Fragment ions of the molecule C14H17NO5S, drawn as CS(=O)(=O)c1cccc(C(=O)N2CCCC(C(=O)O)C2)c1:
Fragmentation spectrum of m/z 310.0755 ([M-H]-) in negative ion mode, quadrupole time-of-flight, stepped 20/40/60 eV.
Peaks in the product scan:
strong (>30%): 78.986 [CH3O2S-] 155.017 [C7H7O2S-] 266.086 [C13H16NO3S-] 310.075 [C14H16NO5S-]
medium (5-30%): 92.027 [C6H4O-]
weak (<5%): 63.963 [O2S-] 139.994 [C6H4O2S-]
Ion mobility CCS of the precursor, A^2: 172.5
